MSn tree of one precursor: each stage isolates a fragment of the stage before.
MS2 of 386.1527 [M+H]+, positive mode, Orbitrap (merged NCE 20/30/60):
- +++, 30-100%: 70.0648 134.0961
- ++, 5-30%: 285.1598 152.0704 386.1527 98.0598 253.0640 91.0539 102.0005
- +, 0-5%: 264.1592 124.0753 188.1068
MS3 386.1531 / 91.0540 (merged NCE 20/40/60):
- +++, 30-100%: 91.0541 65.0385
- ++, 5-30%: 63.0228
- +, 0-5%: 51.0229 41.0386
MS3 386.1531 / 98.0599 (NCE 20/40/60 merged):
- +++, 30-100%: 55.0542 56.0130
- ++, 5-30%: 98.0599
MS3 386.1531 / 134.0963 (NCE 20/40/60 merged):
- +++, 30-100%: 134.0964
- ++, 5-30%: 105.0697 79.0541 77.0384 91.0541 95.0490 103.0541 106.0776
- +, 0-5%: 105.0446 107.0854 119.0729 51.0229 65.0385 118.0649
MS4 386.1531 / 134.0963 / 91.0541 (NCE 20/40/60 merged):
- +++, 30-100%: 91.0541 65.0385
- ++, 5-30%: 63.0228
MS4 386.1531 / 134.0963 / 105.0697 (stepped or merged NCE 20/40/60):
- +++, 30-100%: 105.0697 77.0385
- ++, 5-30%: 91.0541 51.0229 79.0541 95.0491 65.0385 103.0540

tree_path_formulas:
C20H24N3O3S+, minus C13H17N3O3S gives C7H7+
C20H24N3O3S+, minus C15H16N2O2S gives C5H8NO+
C20H24N3O3S+, minus C11H12N2O3S gives C9H12N+, minus C2H5N gives C7H7+
C20H24N3O3S+, minus C11H12N2O3S gives C9H12N+, minus CH3N gives C8H9+
FORMULA: C20H23N3O3S
SMILES: Cc1ccc(N2CC(C(=O)N3CCC(Oc4nccs4)C3)CC2=O)cc1C
NAME: 1-(3,4-dimethylphenyl)-4-[3-(1,3-thiazol-2-yloxy)pyrrolidine-1-carbonyl]pyrrolidin-2-one
